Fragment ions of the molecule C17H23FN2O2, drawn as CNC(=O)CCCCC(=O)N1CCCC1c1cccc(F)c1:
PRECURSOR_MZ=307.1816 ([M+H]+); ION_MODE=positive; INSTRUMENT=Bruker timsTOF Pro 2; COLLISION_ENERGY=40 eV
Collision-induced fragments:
149.076;999 "C10H10F+"
248.145;485 "C15H19FNO+"
114.092;426 "C6H12NO+"
109.045;207 "C7H6F+"
166.103;115 "C10H13FN+"
111.044;77 "C6H7O2+"
142.087;59 "C7H12NO2+"
129.071;52
134.053;40 "C9H7F+"
147.061;36 "C10H8F+"
96.081;35 "C6H10N+"
100.076;33 "C5H10NO+"
CCS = 172.2
